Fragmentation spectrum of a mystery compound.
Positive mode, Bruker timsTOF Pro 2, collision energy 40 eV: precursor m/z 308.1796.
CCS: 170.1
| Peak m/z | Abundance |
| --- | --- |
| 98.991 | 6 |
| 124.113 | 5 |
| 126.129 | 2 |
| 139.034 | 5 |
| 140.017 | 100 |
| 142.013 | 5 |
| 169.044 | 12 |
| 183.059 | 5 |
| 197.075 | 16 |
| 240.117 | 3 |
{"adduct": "[M+H]+", "fragments": "197.075 C9H13N2OS+; 169.044 C7H9N2OS+; 140.017 C6H6NOS+", "formula": "C16H25N3OS", "rdbe": "6", "groups": "amide, tertiary amine, thiazole", "smiles": "Cc1nc(C(=O)N2CCCN(C3CCCC3)CC2)c(C)s1"}
